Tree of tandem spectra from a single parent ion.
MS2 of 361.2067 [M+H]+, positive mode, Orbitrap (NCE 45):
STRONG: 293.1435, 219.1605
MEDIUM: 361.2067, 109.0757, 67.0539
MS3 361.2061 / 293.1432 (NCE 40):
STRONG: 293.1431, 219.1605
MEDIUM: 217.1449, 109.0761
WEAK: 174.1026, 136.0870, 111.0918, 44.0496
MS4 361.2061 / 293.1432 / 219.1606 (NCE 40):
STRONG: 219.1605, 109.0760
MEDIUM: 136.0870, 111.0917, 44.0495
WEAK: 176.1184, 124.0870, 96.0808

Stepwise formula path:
C19H29N4OS+, minus C5H8 gives C14H21N4OS+, minus C2H2OS gives C12H19N4+
Formula	C19H28N4OS
Smiles	Cc1ncnc(N2CC3CN(C(=O)CSC4CCCC4)CC3C2)c1C
